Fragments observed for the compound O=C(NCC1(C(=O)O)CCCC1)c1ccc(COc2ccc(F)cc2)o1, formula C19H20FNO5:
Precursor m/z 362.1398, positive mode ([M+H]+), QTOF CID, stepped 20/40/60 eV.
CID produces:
# m/z	rel. int.
219.0457	999
344.1300	485
316.1347	318
115.0545	102
149.0402	73
125.0399	68
135.0610	67
145.0452	56
163.0557	48
81.0700	41
112.0392	38
171.0448	33
191.0506	32
236.0719	30
143.0494	28
362.1403	27
